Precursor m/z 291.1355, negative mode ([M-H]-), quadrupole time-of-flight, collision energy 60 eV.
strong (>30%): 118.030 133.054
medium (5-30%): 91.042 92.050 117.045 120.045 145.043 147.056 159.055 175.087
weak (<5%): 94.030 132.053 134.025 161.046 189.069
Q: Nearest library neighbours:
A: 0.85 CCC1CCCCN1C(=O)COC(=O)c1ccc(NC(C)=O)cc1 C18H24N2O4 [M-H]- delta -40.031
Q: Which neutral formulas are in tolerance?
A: C15H20N2O4 (+1.6 ppm), C15H20F4O (-7.7 ppm), C14H23F2O2P (+8.2 ppm); 24 CHNOPSFCl formulas within 10 ppm
Q: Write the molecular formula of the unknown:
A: C15H20N2O4
Q: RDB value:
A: 7
Q: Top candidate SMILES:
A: CCOC(=O)CN(CC)C(=O)c1ccc(NC(C)=O)cc1
